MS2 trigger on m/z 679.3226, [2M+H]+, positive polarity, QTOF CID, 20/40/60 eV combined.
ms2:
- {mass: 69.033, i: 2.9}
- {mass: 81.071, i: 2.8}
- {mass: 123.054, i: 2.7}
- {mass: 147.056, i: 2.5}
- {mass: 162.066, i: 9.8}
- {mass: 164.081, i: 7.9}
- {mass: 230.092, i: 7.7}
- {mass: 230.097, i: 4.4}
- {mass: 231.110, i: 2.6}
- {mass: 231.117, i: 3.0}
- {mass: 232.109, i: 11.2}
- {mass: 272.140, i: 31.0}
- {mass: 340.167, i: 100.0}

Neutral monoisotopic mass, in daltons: 339.1583
Formula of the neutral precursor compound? C19H21N3O3
Please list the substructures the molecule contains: amide; benzene ring
What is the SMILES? O=C(Nc1ccc(OCc2noc(C3CC3)n2)cc1)C1CC=CCC1
